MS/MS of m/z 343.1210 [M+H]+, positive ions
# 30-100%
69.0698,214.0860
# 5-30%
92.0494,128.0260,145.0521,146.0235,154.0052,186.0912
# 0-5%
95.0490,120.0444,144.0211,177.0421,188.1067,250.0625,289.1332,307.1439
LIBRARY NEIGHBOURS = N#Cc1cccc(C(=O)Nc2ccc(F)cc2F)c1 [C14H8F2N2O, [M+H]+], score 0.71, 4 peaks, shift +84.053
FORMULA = C19H19ClN2O2
NAME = 4-chloro-3-[(cyclopentylcarbonyl)amino]-N-phenylbenzamide
SMILES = O=C(Nc1ccccc1)c1ccc(Cl)c(NC(=O)C2CCCC2)c1
INSTRUMENT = Orbitrap ID-X
COLLISION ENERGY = 60% (normalized)
